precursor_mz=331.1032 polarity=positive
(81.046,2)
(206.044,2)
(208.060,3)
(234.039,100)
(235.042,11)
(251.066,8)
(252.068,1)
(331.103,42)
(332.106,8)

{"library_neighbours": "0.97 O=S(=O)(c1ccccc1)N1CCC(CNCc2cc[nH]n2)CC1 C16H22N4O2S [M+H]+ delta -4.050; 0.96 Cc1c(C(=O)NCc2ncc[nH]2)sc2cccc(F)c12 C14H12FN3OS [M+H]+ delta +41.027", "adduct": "[M+H]+", "neutral_mass": "330.0951", "formula": "C16H15FN4OS", "precursor_ion": "C16H16FN4OS+", "fragments": "251.066 C12H12FN2OS+; 234.039 C12H9FNOS+; 208.060 C11H11FNS+", "smiles": "Cc1nc(Cc2ccc(F)cc2)sc1C(=O)NCc1cc[nH]n1", "instrument": "Bruker timsTOF Pro 2", "collision_energy": "20 eV", "ccs": "182.8"}
